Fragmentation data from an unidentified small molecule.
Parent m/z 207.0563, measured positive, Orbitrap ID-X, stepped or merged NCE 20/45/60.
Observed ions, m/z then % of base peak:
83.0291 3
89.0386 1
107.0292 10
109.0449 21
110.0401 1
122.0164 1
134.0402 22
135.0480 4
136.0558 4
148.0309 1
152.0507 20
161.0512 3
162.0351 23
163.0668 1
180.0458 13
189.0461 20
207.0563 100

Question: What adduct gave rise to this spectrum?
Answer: [M+H]+
Question: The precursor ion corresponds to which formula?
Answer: C10H8FN2O2+
Question: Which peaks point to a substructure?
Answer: 109.0449 = fluorobenzyl
Question: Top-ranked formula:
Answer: C10H7FN2O2
Question: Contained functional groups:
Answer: carboxylic acid; benzene ring; imidazole; aryl fluoride
Question: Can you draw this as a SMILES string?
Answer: O=C(O)c1cc(F)ccc1-n1ccnc1
